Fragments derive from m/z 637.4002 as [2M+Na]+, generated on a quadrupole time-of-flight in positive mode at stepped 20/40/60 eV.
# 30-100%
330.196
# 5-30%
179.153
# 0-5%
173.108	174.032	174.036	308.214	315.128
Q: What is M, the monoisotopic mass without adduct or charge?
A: 307.2060
Q: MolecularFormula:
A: C17H26FN3O
Q: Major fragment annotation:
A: 330.196 C17H26FN3NaO+, 174.032 C8H6FNNaO+
Q: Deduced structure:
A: CCCN1CCC(N(C)C(=O)NCc2ccccc2F)CC1
